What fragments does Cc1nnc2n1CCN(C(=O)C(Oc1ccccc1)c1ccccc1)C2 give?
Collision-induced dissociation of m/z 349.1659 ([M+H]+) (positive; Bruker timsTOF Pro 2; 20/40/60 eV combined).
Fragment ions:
ions <- data.frame(m_z = c(97.064, 110.072, 137.083, 139.098, 213.114, 227.130, 256.132, 349.166),
  intensity = c(0.032, 0.119, 1.000, 0.021, 0.063, 0.041, 0.481, 0.372))
